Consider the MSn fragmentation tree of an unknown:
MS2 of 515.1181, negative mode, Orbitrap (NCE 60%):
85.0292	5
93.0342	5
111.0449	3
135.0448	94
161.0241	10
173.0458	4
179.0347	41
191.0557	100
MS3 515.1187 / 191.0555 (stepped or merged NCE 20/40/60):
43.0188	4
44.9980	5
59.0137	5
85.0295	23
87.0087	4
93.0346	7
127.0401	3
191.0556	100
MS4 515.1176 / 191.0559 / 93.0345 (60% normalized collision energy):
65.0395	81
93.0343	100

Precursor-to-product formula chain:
C25H23O12-, minus C18H12O6 gives C7H11O6-, minus CH6O5 gives C6H5O-
Ionized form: [M-H]-. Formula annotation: C25H24O12. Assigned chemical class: Organooxygen compounds / Alcohols and polyols. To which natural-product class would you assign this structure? Shikimates and Phenylpropanoids / Phenylpropanoids (C6-C3). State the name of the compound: Cynarin. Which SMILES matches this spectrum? C(=Cc1ccc(O)c(O)c1)C(=O)OC1(C(=O)O)CC(O)C(O)C(OC(=O)C=Cc2ccc(O)c(O)c2)C1. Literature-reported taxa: Echinacea angustifolia, Cynara cardunculus and 8 more.
